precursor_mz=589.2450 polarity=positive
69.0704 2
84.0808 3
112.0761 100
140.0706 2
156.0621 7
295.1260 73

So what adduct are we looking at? [2M+H]+
So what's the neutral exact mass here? 294.1180
Suggest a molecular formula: C15H16F2N2O2
Structure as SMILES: C1CN(C(=O)C2CCCCC(=O)N2)c2c(F)ccc(F)c21
MS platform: Bruker timsTOF Pro 2
Which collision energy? 40 eV
CCS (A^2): 243.7
